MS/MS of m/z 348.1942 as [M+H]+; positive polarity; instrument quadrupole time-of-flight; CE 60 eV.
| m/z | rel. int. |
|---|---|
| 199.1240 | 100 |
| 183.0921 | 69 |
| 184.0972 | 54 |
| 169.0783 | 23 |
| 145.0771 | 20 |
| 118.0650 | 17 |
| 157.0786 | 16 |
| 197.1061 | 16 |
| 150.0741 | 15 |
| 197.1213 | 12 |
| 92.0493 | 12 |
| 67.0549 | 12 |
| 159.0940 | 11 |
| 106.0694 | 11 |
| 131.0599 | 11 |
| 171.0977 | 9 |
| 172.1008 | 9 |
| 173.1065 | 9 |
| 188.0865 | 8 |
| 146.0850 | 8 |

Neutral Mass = 347.1858
Candidate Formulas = C12H27F2N3O6 (+0.4 ppm), C18H25F4NO (-0.9 ppm), C18H26ClN5 (-2.2 ppm), C19H21N7 (+3.1 ppm), C15H27ClFN5O (-5.5 ppm); 36 CHNOPSFCl formulas within 10 ppm
Formula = C19H21N7
Groups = benzene ring; piperidine; imidazole; pyrimidine
Smiles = Cc1ccc2[nH]c(C3CCCN(c4cc(C)nc5ncnn45)C3)nc2c1
Name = 5-methyl-2-(1-{5-methyl-[1,2,4]triazolo[1,5-a]pyrimidin-7-yl}piperidin-3-yl)-1H-1,3-benzodiazole
